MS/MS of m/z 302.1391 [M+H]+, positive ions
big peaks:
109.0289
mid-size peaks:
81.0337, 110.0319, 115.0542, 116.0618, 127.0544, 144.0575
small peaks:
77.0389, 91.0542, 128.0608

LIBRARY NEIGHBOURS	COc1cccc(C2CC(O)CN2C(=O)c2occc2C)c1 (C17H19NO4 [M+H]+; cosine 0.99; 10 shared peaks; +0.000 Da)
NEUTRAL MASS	301.1314
FORMULA	C17H19NO4
GROUPS	amide, alcohol, methoxy, benzene ring, pyrrolidine, furan
SMILES	N1(C(=O)c2coc(C)c2)CC(O)CC1c1cccc(OC)c1
NAME	5-(3-methoxyphenyl)-1-(5-methylfuran-3-carbonyl)pyrrolidin-3-ol
INSTRUMENT	Bruker timsTOF Pro 2
COLLISION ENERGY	60 eV
CCS	169.8
